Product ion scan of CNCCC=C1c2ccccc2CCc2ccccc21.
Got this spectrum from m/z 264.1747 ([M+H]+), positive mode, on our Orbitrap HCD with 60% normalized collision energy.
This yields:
TALL (>30%): [203.0857 [C16H11+] 191.0856 [C15H11+] 117.0699 [C9H9+] 105.0698 [C8H9+] 91.0542 [C7H7+]]
MEDIUM (5-30%): [217.1012 [C17H13+] 204.0934 [C16H12+] 178.0777 [C14H10+] 129.0699 [C10H9+] 115.0542 [C9H7+] 70.0651 [C4H8N+]]
